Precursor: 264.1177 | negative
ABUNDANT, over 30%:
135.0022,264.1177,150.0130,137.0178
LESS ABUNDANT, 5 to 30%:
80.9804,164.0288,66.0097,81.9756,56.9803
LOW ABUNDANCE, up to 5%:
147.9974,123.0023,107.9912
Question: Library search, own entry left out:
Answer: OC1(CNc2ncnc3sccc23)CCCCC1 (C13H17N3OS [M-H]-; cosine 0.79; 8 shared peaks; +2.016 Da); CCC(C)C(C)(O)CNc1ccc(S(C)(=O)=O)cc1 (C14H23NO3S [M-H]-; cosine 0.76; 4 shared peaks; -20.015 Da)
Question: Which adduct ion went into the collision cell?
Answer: [M-H]-
Question: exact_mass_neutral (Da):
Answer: 265.1249
Question: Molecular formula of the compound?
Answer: C13H19N3OS
Question: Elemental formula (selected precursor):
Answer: C13H18N3OS-
Question: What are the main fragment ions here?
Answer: 164.0288 C7H6N3S-, 150.0130 C6H4N3S-, 147.9974 C6H2N3S-, 137.0178 C6H5N2S-, 135.0022 C6H3N2S-
Question: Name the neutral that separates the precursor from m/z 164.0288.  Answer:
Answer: C6H12O
Question: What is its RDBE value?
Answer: 6
Question: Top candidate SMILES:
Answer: CC(C)(C)CC(O)CNc1ncnc2ccsc12
Question: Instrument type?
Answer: Orbitrap ID-X, MSn scans merged into one pseudo-MS2
Question: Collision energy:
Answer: NCE 20/40/45/60 merged
